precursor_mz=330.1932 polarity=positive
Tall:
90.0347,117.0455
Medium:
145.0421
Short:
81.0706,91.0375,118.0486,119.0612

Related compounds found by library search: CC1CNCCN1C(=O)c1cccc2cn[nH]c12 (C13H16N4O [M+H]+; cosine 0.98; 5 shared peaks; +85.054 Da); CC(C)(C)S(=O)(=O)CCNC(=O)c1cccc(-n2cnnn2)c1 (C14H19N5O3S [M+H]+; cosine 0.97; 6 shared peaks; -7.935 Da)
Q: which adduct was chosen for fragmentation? [M+H]+
State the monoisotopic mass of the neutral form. 329.1852
Elemental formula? C17H23N5O2
Main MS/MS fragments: 90.0347 C6H4N+, 81.0706 C6H9+
Proposed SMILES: CC1(C)CCC(CCNC(=O)c2cccc(-n3cnnn3)c2)OC1
Instrument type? Bruker timsTOF Pro 2
CE: 60 eV
CCS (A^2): 187.9
